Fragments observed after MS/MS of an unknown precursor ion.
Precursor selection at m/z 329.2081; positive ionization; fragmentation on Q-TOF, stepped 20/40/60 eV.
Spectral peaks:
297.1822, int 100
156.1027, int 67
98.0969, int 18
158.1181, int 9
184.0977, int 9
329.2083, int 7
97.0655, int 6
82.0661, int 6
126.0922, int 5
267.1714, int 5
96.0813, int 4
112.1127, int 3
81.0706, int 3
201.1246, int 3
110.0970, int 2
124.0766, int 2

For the [M+H]+ case the neutral comes to 329.2081 - 1.0073 = 328.2008 Da.
Within 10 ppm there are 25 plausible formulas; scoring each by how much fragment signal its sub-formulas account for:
C9H28N8O3S +1.0 ppm, 56%
C16H28N2O5 +3.1 ppm, 98%
C14H30F2N2O2S +3.7 ppm, 61%
C17H29FN2OS +7.2 ppm, 60%
The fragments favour C16H28N2O5 (+3.1 ppm; RDBE 4).
Going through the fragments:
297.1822 C15H25N2O4+, loss of methanol (CH4O)
267.1714 C14H23N2O3+, loss of C2H6O2
184.0977 C9H14NO3+, loss of C7H15NO2
158.1181 C8H16NO2+, loss of C8H13NO3
156.1027 C8H14NO2+, loss of C8H15NO3
126.0922 C7H12NO+, loss of C9H17NO4
98.0969 C6H12N+, loss of C10H17NO5
97.0655 C6H9O+, loss of C10H20N2O4
82.0661 C5H8N+, loss of C11H21NO5
Fragmentation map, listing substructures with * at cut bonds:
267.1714 *C1(C)CN(C(=O)NCC2(OC)CCOCC2)CC1C
184.0977 *C(=O)N1CC(C)C(C)(C(=O)OC)C1
158.1181 *N1CC(C)C(C)(C(=O)OC)C1
156.1027 *N1CC(C)C(C)(C(=O)OC)C1
Here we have methyl (3S,4S)-1-{[(4-methoxyoxan-4-yl)methyl]carbamoyl}-3,4-dimethylpyrrolidine-3-carboxylate, C16H28N2O5, whose SMILES is COC(=O)C1(C)CN(C(=O)NCC2(OC)CCOCC2)CC1C.
